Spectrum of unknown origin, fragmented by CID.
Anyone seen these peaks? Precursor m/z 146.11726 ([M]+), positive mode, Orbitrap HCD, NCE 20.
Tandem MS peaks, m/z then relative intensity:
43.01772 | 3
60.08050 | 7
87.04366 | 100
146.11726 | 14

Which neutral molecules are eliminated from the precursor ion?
C3H9N (trimethylamine) to 87.04366
Which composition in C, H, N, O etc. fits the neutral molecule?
C7H16NO2+
Deduced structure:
CC(=O)OCC[N+](C)(C)C
Best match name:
acetylcholine
